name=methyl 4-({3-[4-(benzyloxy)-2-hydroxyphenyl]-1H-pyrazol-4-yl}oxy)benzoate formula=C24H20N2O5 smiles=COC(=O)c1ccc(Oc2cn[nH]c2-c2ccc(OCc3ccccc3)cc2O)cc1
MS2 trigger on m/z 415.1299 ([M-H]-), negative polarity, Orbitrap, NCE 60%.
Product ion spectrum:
S > 30 %	134.0235
M 5–30 %	90.0341, 145.0396 [C8H5N2O-], 151.0388 [C8H7O3-], 189.0291 [C9H5N2O3-], 268.0595
W ≤ 5 %	172.0265
